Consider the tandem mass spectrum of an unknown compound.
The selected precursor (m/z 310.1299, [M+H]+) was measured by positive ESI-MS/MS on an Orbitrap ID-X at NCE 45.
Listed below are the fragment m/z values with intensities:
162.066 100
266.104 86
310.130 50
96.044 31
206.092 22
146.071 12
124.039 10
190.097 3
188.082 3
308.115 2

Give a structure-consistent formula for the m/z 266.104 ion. C14H12N5O+
Anyone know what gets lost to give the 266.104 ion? C2H4O
Give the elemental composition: C16H15N5O2
Rings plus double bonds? 12
Identify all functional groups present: aniline nitrogen; pyridine; morpholine
SMILES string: c1ccc(-c2nc(-c3ccnc(N4CCOCC4)c3)no2)nc1
Structure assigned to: 4-{4-[5-(PYRIDIN-2-YL)-1,2,4-OXADIAZOL-3-YL]PYRIDIN-2-YL}MORPHOLINE
